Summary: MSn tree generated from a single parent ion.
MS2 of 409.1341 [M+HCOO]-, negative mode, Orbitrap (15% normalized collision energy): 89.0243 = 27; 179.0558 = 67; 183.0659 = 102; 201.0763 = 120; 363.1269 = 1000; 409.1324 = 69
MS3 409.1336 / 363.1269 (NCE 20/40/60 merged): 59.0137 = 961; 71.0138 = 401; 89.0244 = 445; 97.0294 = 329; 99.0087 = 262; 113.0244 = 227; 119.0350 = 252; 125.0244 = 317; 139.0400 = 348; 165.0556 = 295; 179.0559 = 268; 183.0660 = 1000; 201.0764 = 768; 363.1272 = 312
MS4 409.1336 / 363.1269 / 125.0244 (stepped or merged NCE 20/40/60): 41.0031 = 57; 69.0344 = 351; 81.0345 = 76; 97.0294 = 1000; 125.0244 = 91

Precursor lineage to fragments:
C16H25O12-, minus CH2O2 gives C15H23O10-, minus C9H18O7 gives C6H5O3-
formula	C15H24O10
class	Lipids and lipid-like molecules > Prenol lipids > Terpene glycosides
smiles	CC1(O)CC(O)C2(O)C=COC(OC3OC(CO)C(O)C(O)C3O)C12
name	Harpagide
reported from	Scrophularia ningpoensis, Harpagophytum procumbens, among others
